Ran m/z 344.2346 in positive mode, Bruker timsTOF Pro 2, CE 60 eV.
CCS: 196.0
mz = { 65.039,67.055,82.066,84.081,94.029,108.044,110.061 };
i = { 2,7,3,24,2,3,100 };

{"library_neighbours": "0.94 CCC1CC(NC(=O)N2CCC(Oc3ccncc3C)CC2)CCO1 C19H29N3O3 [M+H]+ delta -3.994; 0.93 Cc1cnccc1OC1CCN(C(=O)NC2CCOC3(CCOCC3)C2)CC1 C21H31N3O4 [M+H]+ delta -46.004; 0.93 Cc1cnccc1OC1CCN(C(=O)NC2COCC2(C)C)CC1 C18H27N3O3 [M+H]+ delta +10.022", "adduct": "[M+H]+", "formula": "C20H29N3O2", "precursor_ion": "C20H30N3O2+", "smiles": "C1CN(C(=O)NC2CC23CCCCC3)CCC1Oc1ccncc1C"}
